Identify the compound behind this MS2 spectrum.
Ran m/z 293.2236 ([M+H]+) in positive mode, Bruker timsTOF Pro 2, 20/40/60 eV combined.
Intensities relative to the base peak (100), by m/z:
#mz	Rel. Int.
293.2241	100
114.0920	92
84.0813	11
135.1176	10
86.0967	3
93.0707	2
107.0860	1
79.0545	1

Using [M+H]+, the arithmetic 293.2236 - 1.0073 gives 292.2163 Da for M.
My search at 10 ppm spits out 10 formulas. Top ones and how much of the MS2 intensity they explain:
C14H29FN2O3 +0.4 ppm, 88%
C10H28N8S +1.9 ppm, 88%
C17H28N2O2 +4.3 ppm, 100%
C12H29ClN6 +7.2 ppm, 88%
C12H26F2N6 -8.1 ppm, 88%
Fragment-based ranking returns C17H28N2O2; error = +4.3 ppm, RDBE = 5.
Assigned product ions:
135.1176 C10H15+, loss of C7H14N2O2
114.0920 C6H12NO+, loss of C11H17NO
86.0967 C5H12N+, loss of C12H17NO2
84.0813 C5H10N+, loss of C12H19NO2
Q: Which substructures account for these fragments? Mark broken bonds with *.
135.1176 *C1C2CC3CC(C2)CC1C3
114.0920 *C1COCCN1CC
Confirmed: CCN1CCOCC1C(=O)NC1C2CC3CC(C2)CC1C3 (C17H28N2O2).
